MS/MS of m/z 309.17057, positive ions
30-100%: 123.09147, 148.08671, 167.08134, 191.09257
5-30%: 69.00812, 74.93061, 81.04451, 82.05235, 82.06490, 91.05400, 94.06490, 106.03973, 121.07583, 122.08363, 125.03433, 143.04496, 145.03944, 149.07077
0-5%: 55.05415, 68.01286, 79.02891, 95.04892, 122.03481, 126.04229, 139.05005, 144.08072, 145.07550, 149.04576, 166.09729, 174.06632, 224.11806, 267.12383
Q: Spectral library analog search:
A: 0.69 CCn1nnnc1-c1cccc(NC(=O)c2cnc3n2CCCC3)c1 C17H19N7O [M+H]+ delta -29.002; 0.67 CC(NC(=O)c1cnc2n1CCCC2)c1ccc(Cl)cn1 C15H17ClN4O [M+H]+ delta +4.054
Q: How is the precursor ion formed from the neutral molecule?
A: [M+H]+
Q: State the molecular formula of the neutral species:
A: C18H20N4O
Q: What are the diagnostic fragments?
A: 91.05400 = benzyl/tropylium
Q: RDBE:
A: 11
Q: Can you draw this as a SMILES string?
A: CC(Cc1noc(-c2cnc3n2CCCC3)n1)c1ccccc1
Q: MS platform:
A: Orbitrap ID-X
Q: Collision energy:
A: NCE 60
